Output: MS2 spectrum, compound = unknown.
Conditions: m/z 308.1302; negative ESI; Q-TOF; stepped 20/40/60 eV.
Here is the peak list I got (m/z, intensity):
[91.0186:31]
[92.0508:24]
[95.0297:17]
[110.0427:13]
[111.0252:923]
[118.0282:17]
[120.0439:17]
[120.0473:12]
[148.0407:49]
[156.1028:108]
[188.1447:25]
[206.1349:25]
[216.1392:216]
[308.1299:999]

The [M-H]- assignment implies a neutral mass of 308.1302 + 1.0073 = 309.1375 Da.
Taking C16H20FNO4 from the 30 candidates at 10 ppm (-0.5 ppm error, RDBE 7).
Assigned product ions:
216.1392 C14H18NO-, loss of C2HFO3
156.1028 C8H14NO2-, loss of C8H5FO2
148.0407 C8H6NO2-, loss of C8H13FO2
111.0252 C6H4FO-, loss of C10H15NO3
91.0186 C6H3O-, loss of C10H16FNO3
Possible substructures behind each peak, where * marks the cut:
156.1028 *N1CCCC(CC(=O)O)CC1
111.0252 *Oc1ccccc1F
91.0186 *Oc1ccccc1*
This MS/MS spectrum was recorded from O=C(O)CC1CCCN(C(=O)COc2ccccc2F)CC1, which has the formula C16H20FNO4.
